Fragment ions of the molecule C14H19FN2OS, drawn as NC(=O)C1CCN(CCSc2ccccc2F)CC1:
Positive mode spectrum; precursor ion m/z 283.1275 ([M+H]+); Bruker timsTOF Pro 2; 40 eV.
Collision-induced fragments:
M/Z: 83.029 109.045 110.097 121.046 122.053 127.002 135.027 138.091 153.018 155.033
I: 0.06 0.03 0.02 0.04 0.06 1.00 0.04 0.02 0.29 0.65
